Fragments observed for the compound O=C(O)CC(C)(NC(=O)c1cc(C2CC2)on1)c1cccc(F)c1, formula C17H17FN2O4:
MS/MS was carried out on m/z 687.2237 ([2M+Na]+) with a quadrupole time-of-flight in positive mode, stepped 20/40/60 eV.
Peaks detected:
# m/e	Relative intensity	assignment
355.106	100	C17H17FN2NaO4+
175.049	9
176.033	3
157.134	3
CCS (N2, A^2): 258.3
